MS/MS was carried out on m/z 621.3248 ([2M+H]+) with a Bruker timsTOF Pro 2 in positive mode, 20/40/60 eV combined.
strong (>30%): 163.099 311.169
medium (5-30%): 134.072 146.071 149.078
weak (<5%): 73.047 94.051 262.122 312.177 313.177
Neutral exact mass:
310.1594
What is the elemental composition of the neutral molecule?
C18H19FN4
Identify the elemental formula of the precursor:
C36H39F2N8+
Assigned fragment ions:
311.169 C18H20FN4+; 163.099 C8H11N4+; 149.078 C10H10F+; 146.071 C8H8N3+; 134.072 C7H8N3+
Annotated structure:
Fc1ccc2c(c1)CCCC2NCCc1nnc2ccccn12
